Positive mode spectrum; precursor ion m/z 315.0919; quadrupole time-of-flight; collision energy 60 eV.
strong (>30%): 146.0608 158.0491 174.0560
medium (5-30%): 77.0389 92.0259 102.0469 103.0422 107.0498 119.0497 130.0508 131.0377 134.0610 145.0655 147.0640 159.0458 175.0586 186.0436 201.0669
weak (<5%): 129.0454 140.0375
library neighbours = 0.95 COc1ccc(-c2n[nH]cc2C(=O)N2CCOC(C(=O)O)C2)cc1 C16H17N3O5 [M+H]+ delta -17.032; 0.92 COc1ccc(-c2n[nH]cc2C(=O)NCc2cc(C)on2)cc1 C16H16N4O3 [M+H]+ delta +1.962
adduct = [M+H]+
formula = C15H14N4O2S
precursor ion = C15H15N4O2S+
fragments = 201.0669 C11H9N2O2+, 186.0436 C10H6N2O2+, 158.0491 C9H6N2O+, 130.0508 C8H6N2+, 77.0389 C6H5+
smiles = COc1ccc(-c2n[nH]cc2C(=O)NCc2cscn2)cc1
